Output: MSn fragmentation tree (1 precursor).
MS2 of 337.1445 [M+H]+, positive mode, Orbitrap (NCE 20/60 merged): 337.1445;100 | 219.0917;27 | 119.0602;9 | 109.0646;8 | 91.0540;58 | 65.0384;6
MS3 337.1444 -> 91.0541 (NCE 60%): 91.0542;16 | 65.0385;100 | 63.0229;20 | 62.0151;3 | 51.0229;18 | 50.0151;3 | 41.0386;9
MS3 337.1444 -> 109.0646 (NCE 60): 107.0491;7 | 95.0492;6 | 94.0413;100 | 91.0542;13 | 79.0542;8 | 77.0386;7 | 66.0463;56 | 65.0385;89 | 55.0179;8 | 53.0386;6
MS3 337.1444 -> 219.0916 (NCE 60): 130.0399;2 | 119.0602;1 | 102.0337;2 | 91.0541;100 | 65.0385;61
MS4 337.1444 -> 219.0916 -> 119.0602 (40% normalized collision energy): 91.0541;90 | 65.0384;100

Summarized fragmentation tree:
C22H17N4+ -(C15H10N4)-> C7H7+
C22H17N4+ -(C7H6N2)-> C15H11N2+ -(C8H4)-> C7H7N2+
formula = C22H16N4
smiles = Cc1ccc(-c2nnc(-n3cnc4ccccc43)c3ccccc23)cc1
